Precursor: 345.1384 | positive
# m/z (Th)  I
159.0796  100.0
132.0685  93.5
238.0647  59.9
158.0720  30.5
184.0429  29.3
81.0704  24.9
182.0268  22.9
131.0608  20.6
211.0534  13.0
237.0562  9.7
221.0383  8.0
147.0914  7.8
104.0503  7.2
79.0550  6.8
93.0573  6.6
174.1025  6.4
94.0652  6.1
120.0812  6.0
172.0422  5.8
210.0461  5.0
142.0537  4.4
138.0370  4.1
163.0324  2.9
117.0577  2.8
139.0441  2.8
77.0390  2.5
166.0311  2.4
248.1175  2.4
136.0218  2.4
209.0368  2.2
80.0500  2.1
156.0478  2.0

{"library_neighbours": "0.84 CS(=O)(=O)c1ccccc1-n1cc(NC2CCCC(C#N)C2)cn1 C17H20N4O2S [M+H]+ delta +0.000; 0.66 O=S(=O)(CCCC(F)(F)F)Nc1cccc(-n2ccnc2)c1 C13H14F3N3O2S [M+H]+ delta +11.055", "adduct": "[M+H]+", "neutral_mass": "344.1307", "formula": "C17H20N4O2S", "precursor_ion": "C17H21N4O2S+", "smiles": "CS(=O)(=O)c1ccccc1-n1cc(NC2CCC(C#N)CC2)cn1", "instrument": "Bruker timsTOF Pro 2", "collision_energy": "40 eV", "ccs": "184.7"}
